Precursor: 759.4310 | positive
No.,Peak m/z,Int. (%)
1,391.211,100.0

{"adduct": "[2M+Na]+", "formula": "C21H28N4O2", "fragments": "391.211 C21H28N4NaO2+", "instrument": "Bruker timsTOF Pro 2", "collision_energy": "40 eV", "ccs": "280.9"}
